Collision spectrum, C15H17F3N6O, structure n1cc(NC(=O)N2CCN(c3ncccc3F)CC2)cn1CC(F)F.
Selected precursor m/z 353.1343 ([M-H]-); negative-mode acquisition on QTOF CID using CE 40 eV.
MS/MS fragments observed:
93.046:31[C5H5N2-] 108.019:9[C4H2N3O-] 111.037:100 117.043:3 160.088:59[C9H10N3-] 180.094:58[C9H11FN3-]
CCS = 187.2
